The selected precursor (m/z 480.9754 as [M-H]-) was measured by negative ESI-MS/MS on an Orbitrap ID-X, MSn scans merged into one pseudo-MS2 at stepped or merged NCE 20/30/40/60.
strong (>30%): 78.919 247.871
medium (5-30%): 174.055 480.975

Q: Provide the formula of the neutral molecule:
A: C19H20Br2N2O3
Q: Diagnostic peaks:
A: 78.919 = bromide
Q: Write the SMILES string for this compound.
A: c1ccccc1C1OC(C)(C)OCC1NC(=O)Nc1ccc(Br)cc1Br
